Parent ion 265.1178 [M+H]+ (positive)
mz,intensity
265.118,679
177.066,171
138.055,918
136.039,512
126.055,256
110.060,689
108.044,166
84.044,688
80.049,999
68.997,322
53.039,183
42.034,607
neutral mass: 264.1110
formula: C13H16N2O4
smiles: Cn1ccc(C(=O)N2CCC(C(=O)O)CC2)cc1=O
instrument: Orbitrap ID-X, MSn scans merged into one pseudo-MS2
collision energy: stepped or merged NCE 20/40/45/60
